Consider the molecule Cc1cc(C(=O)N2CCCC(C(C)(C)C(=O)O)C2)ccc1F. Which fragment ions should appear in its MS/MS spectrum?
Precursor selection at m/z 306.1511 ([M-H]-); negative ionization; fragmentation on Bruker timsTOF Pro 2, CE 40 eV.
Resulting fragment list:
large (over 30%): m/z 109.047 [C7H6F-]
medium (5 to 30%): m/z 262.161 [C16H21FNO-] 260.147 [C16H19FNO-] 306.152 [C17H21FNO3-]
small (up to 5%): m/z 152.052 [C8H7FNO-] 258.132 [C16H17FNO-] 152.110
